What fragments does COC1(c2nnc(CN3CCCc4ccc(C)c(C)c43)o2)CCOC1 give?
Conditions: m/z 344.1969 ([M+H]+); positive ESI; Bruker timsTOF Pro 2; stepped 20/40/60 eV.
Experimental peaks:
> 30 %: m/z 174.129
5–30 %: m/z 159.105 158.097 161.121 144.081 146.097
≤ 5 %: m/z 131.074 145.089 344.197
